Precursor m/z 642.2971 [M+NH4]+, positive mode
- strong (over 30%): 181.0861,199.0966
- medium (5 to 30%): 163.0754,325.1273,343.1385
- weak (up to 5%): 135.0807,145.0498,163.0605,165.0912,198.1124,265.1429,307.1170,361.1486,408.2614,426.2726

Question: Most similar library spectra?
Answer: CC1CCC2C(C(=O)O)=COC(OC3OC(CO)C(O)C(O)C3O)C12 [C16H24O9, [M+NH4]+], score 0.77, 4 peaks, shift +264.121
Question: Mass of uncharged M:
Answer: 624.2629
Question: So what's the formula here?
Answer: C27H44O16
Question: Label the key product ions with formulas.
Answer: 343.1385 C16H23O8+; 325.1273 C16H21O7+; 199.0966 C10H15O4+; 181.0861 C10H13O3+; 163.0754 C10H11O2+
Question: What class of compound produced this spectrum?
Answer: Prenol lipids / Terpene glycosides
Question: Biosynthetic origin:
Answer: Terpenoids > Monoterpenoids
Question: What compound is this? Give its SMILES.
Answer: CC(C)CC(=O)OC1OC=C(COC2OC(COC3OC(CO)C(O)C(O)C3O)C(O)C(O)C2O)C2CC(O)C(CO)C12
Question: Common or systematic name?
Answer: Kanokoside D
Question: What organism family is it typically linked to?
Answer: Caprifoliaceae
Question: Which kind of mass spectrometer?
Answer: Orbitrap ID-X
Question: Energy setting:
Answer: 20% (normalized)
